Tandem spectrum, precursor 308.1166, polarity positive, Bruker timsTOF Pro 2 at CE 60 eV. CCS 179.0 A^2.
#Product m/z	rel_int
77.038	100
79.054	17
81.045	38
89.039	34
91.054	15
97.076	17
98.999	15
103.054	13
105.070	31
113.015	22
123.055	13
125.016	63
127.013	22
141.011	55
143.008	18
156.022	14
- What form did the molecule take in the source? [M+H]+
- Neutral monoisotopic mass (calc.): 307.1088
- Looking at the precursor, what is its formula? C15H19ClN3O2+
- For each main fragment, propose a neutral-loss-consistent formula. 141.011 C7H6ClO+; 125.016 C7H6Cl+; 89.039 C7H5+; 81.045 C4H5N2+; 77.038 C6H5+
- Identify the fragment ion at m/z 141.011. C7H6ClO+
- The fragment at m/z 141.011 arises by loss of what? C8H13N3O
- Identify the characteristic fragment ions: 125.016 = chlorobenzyl; 91.054 = benzyl/tropylium; 77.038 = phenyl
- Molecular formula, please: C15H18ClN3O2
- Calculate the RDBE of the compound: 8
- Functional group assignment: amide, benzene ring, pyrazole, aryl chloride
- Tentative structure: CCOc1cc(Cl)ccc1CNC(=O)c1cc(C)nn1C
